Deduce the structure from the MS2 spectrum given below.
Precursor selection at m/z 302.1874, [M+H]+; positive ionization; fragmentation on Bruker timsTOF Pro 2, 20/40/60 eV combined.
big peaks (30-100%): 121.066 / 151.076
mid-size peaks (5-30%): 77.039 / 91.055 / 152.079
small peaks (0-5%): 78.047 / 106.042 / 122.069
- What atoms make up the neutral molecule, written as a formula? C17H23N3O2
- Proposed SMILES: COc1ccc(CN2CCCC2c2cnn(C)c2)c(OC)c1
- Exam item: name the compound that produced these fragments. 4-{1-[(2,4-dimethoxyphenyl)methyl]pyrrolidin-2-yl}-1-methyl-1H-pyrazole
